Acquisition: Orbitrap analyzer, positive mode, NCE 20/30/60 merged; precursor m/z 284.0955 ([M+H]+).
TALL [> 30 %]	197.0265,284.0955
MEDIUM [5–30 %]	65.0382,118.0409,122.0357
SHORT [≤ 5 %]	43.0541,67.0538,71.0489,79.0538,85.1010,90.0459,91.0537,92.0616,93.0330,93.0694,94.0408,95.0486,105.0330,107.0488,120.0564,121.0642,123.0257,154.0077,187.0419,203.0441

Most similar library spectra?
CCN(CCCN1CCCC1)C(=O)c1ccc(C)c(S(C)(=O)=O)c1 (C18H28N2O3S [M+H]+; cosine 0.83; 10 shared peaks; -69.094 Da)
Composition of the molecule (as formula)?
C13H17NO4S
Propose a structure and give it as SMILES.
Cc1ccc(C(=O)NC2CCOC2)cc1S(C)(=O)=O
